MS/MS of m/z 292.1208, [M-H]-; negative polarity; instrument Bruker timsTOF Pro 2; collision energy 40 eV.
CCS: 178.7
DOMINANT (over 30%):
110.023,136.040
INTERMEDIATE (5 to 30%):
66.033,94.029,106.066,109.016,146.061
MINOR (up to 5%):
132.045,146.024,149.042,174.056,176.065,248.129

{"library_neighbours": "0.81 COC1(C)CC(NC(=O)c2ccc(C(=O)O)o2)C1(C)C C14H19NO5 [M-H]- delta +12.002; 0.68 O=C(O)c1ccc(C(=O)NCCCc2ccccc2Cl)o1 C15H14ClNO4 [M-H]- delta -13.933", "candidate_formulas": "C10H20ClF4N3 (-0.4 ppm), C14H20N3O2P (-4.2 ppm), C15H19NO5 (+6.0 ppm), C13H21F2NO2S (+6.7 ppm); 21 CHNOPSFCl formulas within 10 ppm", "formula": "C15H19NO5", "smiles": "CCOC1CC(NC(=O)c2ccc(C(=O)O)o2)C12CCC2"}
